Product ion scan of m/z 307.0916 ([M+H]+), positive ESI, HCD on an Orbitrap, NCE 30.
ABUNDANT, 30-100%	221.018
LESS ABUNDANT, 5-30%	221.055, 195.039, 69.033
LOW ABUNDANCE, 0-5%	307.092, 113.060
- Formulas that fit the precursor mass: C17H19ClOS (-0.6 ppm), C11H18ClF3O4 (-0.8 ppm), C15H15FN2O2S (+1.6 ppm), C14H14N2O6 (-2.8 ppm), C14H17ClF2O3 (+2.9 ppm); 27 CHNOPSFCl formulas within 5 ppm
- Neutral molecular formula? C15H15FN2O2S
- Annotate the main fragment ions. 221.055 C11H10FN2S+; 221.018 C10H6FN2OS+; 195.039 C9H8FN2S+; 113.060 C6H9O2+; 69.033 C4H5O+
- Structural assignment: CC1OCCC1C(=O)Nc1ncc(-c2ccc(F)cc2)s1
